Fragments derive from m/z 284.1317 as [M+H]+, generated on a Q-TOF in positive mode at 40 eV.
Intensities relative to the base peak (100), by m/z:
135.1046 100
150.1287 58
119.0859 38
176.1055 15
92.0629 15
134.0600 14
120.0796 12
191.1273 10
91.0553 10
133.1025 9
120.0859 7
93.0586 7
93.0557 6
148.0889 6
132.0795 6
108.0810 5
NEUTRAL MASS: 283.1242
FRAGMENTS: 176.1055 C11H14NO+; 150.1287 C10H16N+; 135.1046 C9H13N+; 134.0600 C8H8NO+; 120.0796 C8H10N+; 119.0859 C9H11+; 92.0629 C7H8+; 91.0553 C7H7+
FORMULA: C14H21NO3S
GROUPS: amide; benzene ring
SMILES: C(NC(=O)CS(=O)(=O)CC)c1cccc(C(C)C)c1
